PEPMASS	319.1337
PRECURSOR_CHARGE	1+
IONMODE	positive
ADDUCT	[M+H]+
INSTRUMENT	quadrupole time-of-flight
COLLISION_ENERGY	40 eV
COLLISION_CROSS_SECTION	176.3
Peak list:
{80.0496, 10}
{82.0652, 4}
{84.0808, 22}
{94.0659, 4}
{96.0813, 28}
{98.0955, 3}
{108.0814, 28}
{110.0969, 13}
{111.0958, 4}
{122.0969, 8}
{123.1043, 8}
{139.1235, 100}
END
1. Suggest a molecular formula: C16H19ClN4O
2. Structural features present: secondary amine; tertiary amine; benzene ring; pyrrolidine; aryl chloride
3. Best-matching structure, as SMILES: Clc1cccc(-c2noc(CN3CCCC34CCNC4)n2)c1
